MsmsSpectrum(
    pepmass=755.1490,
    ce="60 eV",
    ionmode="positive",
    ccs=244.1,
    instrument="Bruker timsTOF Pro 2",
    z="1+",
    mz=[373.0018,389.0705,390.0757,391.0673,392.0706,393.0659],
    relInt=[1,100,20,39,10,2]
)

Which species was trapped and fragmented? [2M+Na]+
Composition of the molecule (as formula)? C17H19ClN2O3S
